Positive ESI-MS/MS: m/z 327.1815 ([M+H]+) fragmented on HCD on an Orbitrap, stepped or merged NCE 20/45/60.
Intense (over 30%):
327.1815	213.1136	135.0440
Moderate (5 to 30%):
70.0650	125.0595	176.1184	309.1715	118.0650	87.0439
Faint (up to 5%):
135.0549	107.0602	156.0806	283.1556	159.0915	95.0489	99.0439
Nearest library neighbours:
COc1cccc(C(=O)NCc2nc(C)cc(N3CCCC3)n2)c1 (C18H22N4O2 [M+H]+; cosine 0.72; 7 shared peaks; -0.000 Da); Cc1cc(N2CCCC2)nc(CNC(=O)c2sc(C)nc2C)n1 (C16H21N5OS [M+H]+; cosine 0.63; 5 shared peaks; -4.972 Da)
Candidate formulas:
C18H22N4O2 (-0.2 ppm), C13H25F3N4S (-3.0 ppm), C13H22F4N4O (+3.8 ppm), C17H26O6 (+3.9 ppm); 17 CHNOPSFCl formulas within 5 ppm
Provide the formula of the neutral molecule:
C18H22N4O2
Assigned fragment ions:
213.1136 C12H13N4+, 125.0595 C7H9O2+, 70.0650 C4H8N+
Structural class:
Azaspirodecane derivatives
Predicted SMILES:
Cc1cccc(-c2nnc(C)c(N3CCC4(CC3)OCCO4)n2)c1
